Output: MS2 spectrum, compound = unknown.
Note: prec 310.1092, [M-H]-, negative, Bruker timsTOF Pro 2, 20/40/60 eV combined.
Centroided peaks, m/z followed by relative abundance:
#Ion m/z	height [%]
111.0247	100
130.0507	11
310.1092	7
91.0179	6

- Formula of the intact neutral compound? C15H18FNO5
- Annotated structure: c1cc(F)cc(OCCCC(=O)N2CCOCC2C(=O)O)c1
- Best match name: 4-[4-(3-fluorophenoxy)butanoyl]morpholine-3-carboxylic acid
